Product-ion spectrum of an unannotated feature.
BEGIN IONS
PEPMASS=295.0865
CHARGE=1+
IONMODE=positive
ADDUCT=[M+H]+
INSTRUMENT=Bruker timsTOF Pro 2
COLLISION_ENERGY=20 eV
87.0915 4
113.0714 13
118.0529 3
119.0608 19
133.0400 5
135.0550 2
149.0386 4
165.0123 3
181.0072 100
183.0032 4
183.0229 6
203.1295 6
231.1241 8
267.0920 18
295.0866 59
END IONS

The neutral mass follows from [M+H]+ as 295.0865 - 1.0073 = 294.0792 Da.
48 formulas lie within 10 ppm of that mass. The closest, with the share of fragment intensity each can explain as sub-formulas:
C12H11F5N2O +0.2 ppm, 89%
C12H14N4O3S +1.9 ppm, 96%
C7H9F3N8O2 -2.8 ppm, 86%
C10H16FN2O5P +3.9 ppm, 88%
C9H12F2N4O5 +5.6 ppm, 85%
Fragments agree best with C12H14N4O3S, which has 8 rings plus double bonds and a +1.9 ppm error.
Working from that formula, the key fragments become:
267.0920 C11H15N4O2S+, loss of carbon monoxide (CO)
183.0229 C7H7N2O2S+, loss of C5H8N2O
181.0072 C7H5N2O2S+, loss of C5H10N2O
119.0608 C7H7N2+, loss of C5H8N2O3S
113.0714 C5H9N2O+, loss of C7H6N2O2S
For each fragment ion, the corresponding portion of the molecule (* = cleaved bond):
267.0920 *CN(CC(C)N*)S(=O)(=O)c1c[nH]c2ncccc12
183.0229 *S(=O)(=O)c1c[nH]c2ncccc12
181.0072 *S(=O)(=O)c1c[nH]c2ncccc12
119.0608 *c1c[nH]c2ncccc12
What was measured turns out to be c1[nH]c2ncccc2c1S(=O)(=O)N1CC(=O)NC(C)C1, i.e. C12H14N4O3S.
Stereochemistry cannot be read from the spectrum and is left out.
